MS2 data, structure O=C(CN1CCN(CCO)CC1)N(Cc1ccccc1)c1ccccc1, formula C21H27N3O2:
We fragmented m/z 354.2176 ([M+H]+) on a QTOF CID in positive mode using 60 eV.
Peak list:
m/z | Abundance | assignment
:--- | :--- | :---
70.066 | 48 | C4H8N+
82.065 | 10 | C5H8N+
91.055 | 34 | C7H7+
97.077 | 27 | C5H9N2+
98.084 | 86 | C5H10N2+
100.076 | 100 | C5H10NO+
112.100 | 10 | C6H12N2+
143.119 | 25 | C7H15N2O+
CCS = 189.2
